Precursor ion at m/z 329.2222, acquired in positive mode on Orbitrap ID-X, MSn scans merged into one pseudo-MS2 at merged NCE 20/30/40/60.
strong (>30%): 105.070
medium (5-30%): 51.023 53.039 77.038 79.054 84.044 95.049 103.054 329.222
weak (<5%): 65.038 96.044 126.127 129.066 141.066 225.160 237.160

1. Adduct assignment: [M+H]+
2. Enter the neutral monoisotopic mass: 328.2151
3. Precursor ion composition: C20H29N2O2+
4. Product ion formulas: 105.070 C8H9+, 79.054 C6H7+, 77.038 C6H5+
5. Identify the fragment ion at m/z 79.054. C6H7+
6. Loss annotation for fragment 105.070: C12H20N2O2
7. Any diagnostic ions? 77.038 = phenyl
8. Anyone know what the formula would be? C20H28N2O2
9. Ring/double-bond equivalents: 8
10. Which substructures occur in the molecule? amide, lactam, benzene ring
11. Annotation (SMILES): Cc1ccc(CN2CC(C(=O)NC3CCCCCC3)CC2=O)cc1
